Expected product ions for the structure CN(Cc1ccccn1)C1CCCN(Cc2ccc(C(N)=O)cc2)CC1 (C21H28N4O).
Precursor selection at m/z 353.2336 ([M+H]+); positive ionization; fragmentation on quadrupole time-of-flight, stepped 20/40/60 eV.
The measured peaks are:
96.0812(3);
106.0655(40);
134.0606(43);
177.1028(6);
231.1500(100);
353.2337(3)
Ion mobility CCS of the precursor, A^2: 184.8
